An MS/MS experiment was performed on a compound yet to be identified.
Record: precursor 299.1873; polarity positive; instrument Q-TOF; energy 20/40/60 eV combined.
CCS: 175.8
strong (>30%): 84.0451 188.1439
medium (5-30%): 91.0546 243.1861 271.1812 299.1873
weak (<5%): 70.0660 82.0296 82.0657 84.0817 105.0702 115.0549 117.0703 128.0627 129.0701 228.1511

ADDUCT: [M+H]+
FORMULA: C17H22N4O
SMILES: Cn1cc(C(=O)N2CCC(CCc3ccccc3)CC2)nn1
